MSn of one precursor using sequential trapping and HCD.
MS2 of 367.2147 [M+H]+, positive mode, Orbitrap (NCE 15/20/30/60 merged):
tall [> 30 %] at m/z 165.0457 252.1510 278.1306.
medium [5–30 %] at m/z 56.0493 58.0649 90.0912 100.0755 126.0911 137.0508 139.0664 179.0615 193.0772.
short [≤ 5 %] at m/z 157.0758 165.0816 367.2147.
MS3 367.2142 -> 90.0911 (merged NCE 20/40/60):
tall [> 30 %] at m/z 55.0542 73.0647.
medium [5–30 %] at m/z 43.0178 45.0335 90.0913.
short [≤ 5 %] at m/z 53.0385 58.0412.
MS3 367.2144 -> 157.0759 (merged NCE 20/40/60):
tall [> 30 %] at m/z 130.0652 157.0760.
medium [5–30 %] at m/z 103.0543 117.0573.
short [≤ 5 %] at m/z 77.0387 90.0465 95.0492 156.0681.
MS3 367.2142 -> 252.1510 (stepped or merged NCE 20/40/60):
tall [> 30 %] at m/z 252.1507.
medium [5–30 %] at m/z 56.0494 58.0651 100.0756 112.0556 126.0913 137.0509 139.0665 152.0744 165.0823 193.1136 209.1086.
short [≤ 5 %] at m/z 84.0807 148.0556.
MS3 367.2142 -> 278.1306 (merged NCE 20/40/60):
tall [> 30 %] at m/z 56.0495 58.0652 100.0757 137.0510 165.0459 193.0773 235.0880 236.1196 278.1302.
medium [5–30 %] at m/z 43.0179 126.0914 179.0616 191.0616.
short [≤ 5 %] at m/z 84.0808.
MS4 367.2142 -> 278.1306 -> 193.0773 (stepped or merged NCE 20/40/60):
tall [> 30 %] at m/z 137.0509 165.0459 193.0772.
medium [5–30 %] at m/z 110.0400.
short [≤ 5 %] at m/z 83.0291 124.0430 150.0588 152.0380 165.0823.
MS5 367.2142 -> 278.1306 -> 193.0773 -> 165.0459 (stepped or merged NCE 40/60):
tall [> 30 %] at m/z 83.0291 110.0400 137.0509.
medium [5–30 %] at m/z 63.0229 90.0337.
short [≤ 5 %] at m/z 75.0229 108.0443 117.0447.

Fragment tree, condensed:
C18H28FN4O3+ -(C14H16FN3O2)-> C4H12NO+
C18H28FN4O3+ -(C8H19FN2O3)-> C10H9N2+
C18H28FN4O3+ -(C5H9NO2)-> C13H19FN3O+
C18H28FN4O3+ -(C4H11NO)-> C14H17FN3O2+ -(C4H7NO)-> C10H10FN2O+ -(C2H4)-> C8H6FN2O+
formula: C18H27FN4O3
smiles: CC(=O)N1CCCN(c2ccc(F)cc2NC(=O)NC(C)(C)CO)CC1
